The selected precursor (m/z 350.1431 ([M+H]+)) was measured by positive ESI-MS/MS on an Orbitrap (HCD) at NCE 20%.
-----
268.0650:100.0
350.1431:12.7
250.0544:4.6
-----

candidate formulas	C18H21ClFN3O (+0.3 ppm), C17H21FN3O2P (+0.8 ppm), C18H23NO4S (+3.0 ppm), C12H25F2NO6S (-3.6 ppm), C14H23NO9 (-4.2 ppm); 31 CHNOPSFCl formulas within 5 ppm
formula	C18H21ClFN3O
smiles	C1CCCCC1n1nc(C)cc1NC(=O)Cc1ccc(F)c(Cl)c1
